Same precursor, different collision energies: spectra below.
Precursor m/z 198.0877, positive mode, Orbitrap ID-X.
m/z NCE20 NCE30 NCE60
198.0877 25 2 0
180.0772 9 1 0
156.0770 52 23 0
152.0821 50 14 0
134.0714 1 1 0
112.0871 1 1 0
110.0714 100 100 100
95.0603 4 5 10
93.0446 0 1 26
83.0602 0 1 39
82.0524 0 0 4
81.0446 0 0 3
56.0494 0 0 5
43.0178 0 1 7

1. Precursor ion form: [M+H]+
2. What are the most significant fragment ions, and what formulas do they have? 156.0770 C6H10N3O2+; 152.0821 C7H10N3O+; 110.0714 C5H8N3+; 95.0603 C5H7N2+; 93.0446 C5H5N2+; 83.0602 C4H7N2+
3. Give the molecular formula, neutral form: C8H11N3O3
4. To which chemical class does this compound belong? Organic acids and derivatives > Carboxylic acids and derivatives > Amino acids, peptides, and analogues
5. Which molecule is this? N-Acetyl-L-histidine
6. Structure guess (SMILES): CC(=O)NC(Cc1cnc[nH]1)C(=O)O
